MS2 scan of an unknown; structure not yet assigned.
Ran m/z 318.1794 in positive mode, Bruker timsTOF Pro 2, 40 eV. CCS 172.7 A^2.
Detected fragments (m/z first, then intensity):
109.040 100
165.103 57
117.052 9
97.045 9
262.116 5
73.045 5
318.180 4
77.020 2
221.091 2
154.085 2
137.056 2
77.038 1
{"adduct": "[M+H]+", "formula": "C15H22F3N3O", "smiles": "Cc1c(C(=O)N2CC(C)(CC(F)(F)F)C2)cnn1CC(C)C"}
